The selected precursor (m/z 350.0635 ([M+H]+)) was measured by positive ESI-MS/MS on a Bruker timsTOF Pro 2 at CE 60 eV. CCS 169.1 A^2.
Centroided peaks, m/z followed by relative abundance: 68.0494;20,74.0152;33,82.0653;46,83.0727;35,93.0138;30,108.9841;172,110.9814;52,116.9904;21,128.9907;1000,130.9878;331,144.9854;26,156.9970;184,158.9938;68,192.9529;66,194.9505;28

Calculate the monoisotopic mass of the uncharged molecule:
349.0551
What's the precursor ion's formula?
C14H18ClFNO4S+
What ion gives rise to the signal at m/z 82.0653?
C5H8N+
Loss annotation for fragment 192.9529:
C8H15NO2
From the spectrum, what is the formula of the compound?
C14H17ClFNO4S
What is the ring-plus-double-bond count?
6
Compound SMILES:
CCOC(=O)C1CCCN(S(=O)(=O)c2cccc(Cl)c2F)C1
